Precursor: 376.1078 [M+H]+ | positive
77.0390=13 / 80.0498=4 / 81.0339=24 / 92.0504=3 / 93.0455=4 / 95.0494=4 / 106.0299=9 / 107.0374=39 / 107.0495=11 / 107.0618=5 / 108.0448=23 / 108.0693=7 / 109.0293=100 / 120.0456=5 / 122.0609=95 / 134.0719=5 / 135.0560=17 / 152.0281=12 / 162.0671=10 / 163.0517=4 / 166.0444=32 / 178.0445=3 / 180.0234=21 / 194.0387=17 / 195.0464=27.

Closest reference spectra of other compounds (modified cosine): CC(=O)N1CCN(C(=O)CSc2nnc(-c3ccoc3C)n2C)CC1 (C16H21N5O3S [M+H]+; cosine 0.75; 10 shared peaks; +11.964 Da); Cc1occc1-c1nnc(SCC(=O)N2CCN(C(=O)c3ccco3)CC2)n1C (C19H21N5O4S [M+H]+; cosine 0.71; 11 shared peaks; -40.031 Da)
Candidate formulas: C10H16F3N5O7 (+0.9 ppm), C16H17N5O4S (+1.1 ppm), C23H18ClNO2 (-5.6 ppm), C11H15ClFN9O3 (+9.3 ppm); 124 CHNOPSFCl formulas within 10 ppm
Empirical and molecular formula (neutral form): C16H17N5O4S
Which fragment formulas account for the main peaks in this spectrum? 194.0387 C8H8N3OS+; 180.0234 C7H6N3OS+; 166.0444 C7H8N3S+; 152.0281 C6H6N3S+; 135.0560 C7H7N2O+; 109.0293 C6H5O2+; 108.0448 C6H6NO+; 81.0339 C5H5O+
Connectivity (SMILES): Cc1occc1-c1nnc(SCC(=O)NC(=O)NCc2ccco2)n1C
MS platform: Bruker timsTOF Pro 2
CE: 60 eV
CCS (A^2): 191.6
